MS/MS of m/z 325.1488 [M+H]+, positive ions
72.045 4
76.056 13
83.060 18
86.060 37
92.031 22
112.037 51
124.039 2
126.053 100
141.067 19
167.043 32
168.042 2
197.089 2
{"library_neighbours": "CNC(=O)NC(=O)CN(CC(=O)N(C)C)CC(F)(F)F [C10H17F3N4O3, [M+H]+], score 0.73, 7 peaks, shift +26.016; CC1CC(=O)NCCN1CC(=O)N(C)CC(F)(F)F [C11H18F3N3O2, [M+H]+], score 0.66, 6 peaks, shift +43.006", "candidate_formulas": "C12H19F3N4O3 (+1.8 ppm), C15H27ClFO2P (-1.8 ppm), C14H25FO5S (+2.6 ppm), C10H24N6O2S2 (+4.0 ppm), C10H18F6N4O (+9.4 ppm); 43 CHNOPSFCl formulas within 10 ppm", "formula": "C12H19F3N4O3", "fragments": "167.043 C5H6F3N2O+, 126.053 C4H7F3N+, 112.037 C3H5F3N+, 92.031 C3H4F2N+, 86.060 C4H8NO+", "smiles": "CN(C)C(=O)CN(CC(=O)NC(=O)NC1CC1)CC(F)(F)F", "name": "2-({2-[(cyclopropylcarbamoyl)amino]-2-oxoethyl}(2,2,2-trifluoroethyl)amino)-N,N-dimethylacetamide", "instrument": "Bruker timsTOF Pro 2", "collision_energy": "60 eV", "ccs": "165.6"}
